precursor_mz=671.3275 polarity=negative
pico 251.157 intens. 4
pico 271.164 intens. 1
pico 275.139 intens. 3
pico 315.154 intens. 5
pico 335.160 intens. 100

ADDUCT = [2M-H]-
NEUTRAL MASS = 336.1661
FORMULA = C15H23F3N2O3
PRECURSOR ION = C30H45F6N4O6-
SMILES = O=C(CN1CC(C(=O)O)C(C(F)(F)F)C1)NCC1CCCCC1
NAME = (3S,4S)-1-{[(cyclohexylmethyl)carbamoyl]methyl}-4-(trifluoromethyl)pyrrolidine-3-carboxylic acid
INSTRUMENT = Bruker timsTOF Pro 2
COLLISION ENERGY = 40 eV
CCS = 242.9
